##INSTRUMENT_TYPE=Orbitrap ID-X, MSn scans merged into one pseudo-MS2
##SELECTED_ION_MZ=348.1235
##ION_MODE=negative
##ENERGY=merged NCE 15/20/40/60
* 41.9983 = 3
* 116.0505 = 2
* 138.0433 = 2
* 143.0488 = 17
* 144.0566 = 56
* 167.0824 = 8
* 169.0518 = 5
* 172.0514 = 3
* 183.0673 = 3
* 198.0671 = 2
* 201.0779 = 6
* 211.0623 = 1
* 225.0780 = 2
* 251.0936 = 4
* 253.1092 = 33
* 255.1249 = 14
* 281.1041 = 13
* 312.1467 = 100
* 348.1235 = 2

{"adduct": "[M+Cl]-", "candidate_formulas": "C16H19N5O2 (+0.7 ppm), C10H25Cl2N7 (-2.4 ppm), C14H24N3O3P (-4.6 ppm), C11H19F4N5O (+4.9 ppm); 13 CHNOPSFCl formulas within 5 ppm", "formula": "C16H19N5O2", "precursor_ion": "C16H19ClN5O2-", "neutral_losses": "ClH (hydrogen chloride) to 312.1467", "rdbe": "10", "groups": "amide; benzene ring; piperidine", "smiles": "CNC(=O)C1CCCCN1C(=O)c1cccc(-c2ncn[nH]2)c1"}
